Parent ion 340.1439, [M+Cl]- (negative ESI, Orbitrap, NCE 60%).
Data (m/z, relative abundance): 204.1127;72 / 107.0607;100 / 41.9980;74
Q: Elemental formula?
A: C16H23N3O3
Q: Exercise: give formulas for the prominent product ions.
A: 41.9980 CNO-
Q: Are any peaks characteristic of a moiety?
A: 41.9980 = cyanate
Q: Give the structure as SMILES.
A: CC(C)(C)OC(=O)N1CCC(C(=O)Nc2ccccc2N)C1
Q: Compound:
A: tert-butyl 3-[(2-aminophenyl)carbamoyl]pyrrolidine-1-carboxylate
